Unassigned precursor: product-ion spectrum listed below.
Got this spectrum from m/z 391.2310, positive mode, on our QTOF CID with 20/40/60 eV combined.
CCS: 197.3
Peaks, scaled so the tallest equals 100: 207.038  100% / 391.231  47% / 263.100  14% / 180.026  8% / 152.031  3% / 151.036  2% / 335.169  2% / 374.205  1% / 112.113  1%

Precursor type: [M+H]+. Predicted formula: C21H28F2N4O. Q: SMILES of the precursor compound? CC(N)C1CCCN(C(=O)c2cn(C(C)(C)C)nc2-c2ccc(F)cc2F)C1. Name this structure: 1-{1-[1-tert-butyl-3-(2,4-difluorophenyl)-1H-pyrazole-4-carbonyl]piperidin-3-yl}ethan-1-amine.
